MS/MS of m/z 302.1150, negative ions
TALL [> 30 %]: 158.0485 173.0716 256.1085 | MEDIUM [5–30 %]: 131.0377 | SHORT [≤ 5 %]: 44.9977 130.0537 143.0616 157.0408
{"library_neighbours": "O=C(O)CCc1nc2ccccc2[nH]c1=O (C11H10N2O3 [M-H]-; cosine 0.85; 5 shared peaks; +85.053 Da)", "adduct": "[M+HCOO]-", "neutral_mass": "257.1164", "formula": "C14H15N3O2", "fragments": "256.1085 C14H14N3O2-, 173.0716 C10H9N2O-, 158.0485 C9H6N2O-, 157.0408 C9H5N2O-, 130.0537 C8H6N2-", "neutral_losses": "CH2O2 (formic acid from the adduct) to 256.1085", "groups": "urea, benzene ring, pyridine", "smiles": "Cn1c(=O)ccc2ccc(NC(=O)NC3CC3)cc21", "instrument": "Orbitrap ID-X, MSn scans merged into one pseudo-MS2", "collision_energy": "stepped or merged NCE 15/20/40/60"}
